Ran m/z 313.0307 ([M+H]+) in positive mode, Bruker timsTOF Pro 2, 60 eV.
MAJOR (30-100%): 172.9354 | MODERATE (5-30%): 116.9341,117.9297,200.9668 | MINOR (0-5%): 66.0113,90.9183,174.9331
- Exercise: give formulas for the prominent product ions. 200.9668 C6H6BrN2O+, 172.9354 C4H2BrN2O+
- The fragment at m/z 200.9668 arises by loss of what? C5H8N2O
- Best-fit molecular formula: C11H13BrN4O2
- Substructures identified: amide; pyrazole; aryl bromide
- Can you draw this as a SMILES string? C(=O)(Nc1ncc(CC)o1)c1nn(CC)cc1Br
- Substance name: 4-bromo-1-ethyl-N-(5-ethyl-1,3-oxazol-2-yl)-1H-pyrazole-3-carboxamide
